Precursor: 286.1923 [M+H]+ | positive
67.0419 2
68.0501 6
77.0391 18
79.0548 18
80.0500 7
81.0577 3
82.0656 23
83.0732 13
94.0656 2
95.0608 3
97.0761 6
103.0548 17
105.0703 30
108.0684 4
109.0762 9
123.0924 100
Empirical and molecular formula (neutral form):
C17H23N3O
Are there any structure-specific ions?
77.0391 = phenyl
Putative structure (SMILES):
c1(C)n[nH]c(C)c1C(C)C(=O)N(C)CCc1ccccc1
Instrument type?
Bruker timsTOF Pro 2
Collision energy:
60 eV
CCS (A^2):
169.1
